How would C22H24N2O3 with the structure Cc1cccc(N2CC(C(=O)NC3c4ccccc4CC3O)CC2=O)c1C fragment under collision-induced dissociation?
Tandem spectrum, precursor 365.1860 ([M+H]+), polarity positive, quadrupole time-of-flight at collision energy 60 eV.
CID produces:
high [>30%]: m/z 105.0707; 133.0661; 134.0974
mid [5-30%]: m/z 77.0395; 79.0553; 91.0551; 103.0554; 115.0548; 132.0814
low [<5%]: m/z 107.0865; 119.0733; 145.0892
Ion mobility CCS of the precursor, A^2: 193.9
